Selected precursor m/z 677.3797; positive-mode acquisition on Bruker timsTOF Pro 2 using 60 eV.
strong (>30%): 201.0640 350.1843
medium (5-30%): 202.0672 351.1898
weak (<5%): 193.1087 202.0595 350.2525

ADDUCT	[2M+Na]+
FORMULA	C19H25N3O2
RDBE	9
SMILES	CCN(Cc1cccc(C)c1)C(=O)c1c(C)nc(C(C)C)[nH]c1=O
